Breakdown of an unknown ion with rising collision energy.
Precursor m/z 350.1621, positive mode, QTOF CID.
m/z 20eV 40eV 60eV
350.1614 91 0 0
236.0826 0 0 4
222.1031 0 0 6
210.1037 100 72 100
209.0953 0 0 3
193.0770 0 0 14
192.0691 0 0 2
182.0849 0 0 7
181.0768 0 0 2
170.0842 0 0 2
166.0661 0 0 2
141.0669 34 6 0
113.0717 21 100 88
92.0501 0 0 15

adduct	[M+H]+
fragments	210.1037 C13H12N3+; 193.0770 C13H9N2+; 141.0669 C6H9N2O2+; 113.0717 C5H9N2O+; 92.0501 C6H6N+
formula	C19H19N5O2
smiles	O=C(CN1CCCNC1=O)Nc1cccc(-c2nc3ccccc3[nH]2)c1
